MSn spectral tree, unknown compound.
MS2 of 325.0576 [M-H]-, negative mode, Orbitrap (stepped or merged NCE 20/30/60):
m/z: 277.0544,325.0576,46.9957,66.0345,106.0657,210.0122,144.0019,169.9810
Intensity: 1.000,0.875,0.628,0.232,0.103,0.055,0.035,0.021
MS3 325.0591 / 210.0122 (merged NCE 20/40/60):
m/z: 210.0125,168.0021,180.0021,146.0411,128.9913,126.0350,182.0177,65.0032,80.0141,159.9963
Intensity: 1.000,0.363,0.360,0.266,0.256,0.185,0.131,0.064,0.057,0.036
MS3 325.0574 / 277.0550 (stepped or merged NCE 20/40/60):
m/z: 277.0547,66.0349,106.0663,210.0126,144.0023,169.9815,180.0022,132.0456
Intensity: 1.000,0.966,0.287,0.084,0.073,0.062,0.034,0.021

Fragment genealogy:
C15H15ClFN2OS-, minus C5H9NS gives C10H6ClFNO-
C15H15ClFN2OS-, minus CH4S gives C14H11ClFN2O-
Question: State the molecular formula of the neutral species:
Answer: C15H16ClFN2OS
Question: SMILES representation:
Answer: CSCCC(C(=O)Nc1ccc(F)c(Cl)c1)n1cccc1
Question: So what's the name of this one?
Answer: N-(3-chloro-4-fluorophenyl)-4-(methylsulfanyl)-2-(1H-pyrrol-1-yl)butanamide
